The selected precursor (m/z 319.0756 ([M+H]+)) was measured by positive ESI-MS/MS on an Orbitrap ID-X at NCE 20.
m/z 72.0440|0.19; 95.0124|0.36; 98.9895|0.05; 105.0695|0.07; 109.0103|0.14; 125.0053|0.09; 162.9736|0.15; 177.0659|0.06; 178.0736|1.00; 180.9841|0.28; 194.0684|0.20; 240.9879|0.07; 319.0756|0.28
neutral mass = 318.0674
formula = C15H14N2O4S
smiles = CN(c1ccccc1)S(=O)(=O)c1ccc2c(c1)oc(=O)n2C
